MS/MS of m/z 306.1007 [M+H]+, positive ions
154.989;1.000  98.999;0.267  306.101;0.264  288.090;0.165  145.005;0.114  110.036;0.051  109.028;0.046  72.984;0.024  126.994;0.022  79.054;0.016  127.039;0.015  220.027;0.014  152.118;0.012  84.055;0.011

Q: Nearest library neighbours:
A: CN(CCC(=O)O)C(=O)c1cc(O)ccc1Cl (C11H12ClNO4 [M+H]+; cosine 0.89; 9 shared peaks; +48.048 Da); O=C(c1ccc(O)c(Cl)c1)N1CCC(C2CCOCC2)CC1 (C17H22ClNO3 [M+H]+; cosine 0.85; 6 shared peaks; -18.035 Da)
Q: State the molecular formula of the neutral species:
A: C15H16ClN3O2
Q: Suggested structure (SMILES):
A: O=C(Nc1cc(C2CCCC2)[nH]n1)c1cc(O)ccc1Cl
Q: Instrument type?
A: Orbitrap ID-X
Q: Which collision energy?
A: merged NCE 20/30/60
